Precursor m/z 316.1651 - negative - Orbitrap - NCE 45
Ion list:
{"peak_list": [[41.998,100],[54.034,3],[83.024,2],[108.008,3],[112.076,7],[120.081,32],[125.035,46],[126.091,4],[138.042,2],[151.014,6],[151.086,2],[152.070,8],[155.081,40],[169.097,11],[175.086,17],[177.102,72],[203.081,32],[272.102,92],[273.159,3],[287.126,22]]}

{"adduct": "[M-H]-", "candidate_formulas": "C11H24N7O2P (-1.7 ppm), C15H22F3N3O (+2.8 ppm), C17H23N3O3 (-4.9 ppm); 12 CHNOPSFCl formulas within 5 ppm", "formula": "C17H23N3O3", "precursor_ion": "C17H22N3O3-", "fragments": "272.102 C14H14N3O3-, 177.102 C10H13N2O-, 41.998 CNO-", "groups": "amide, imide, urea, benzene ring", "name": "2-(4,4-diethyl-2,5-dioxoimidazolidin-1-yl)-N-(3,5-dimethylphenyl)acetamide", "smiles": "CCC1(CC)NC(=O)N(CC(=O)Nc2cc(C)cc(C)c2)C1=O"}
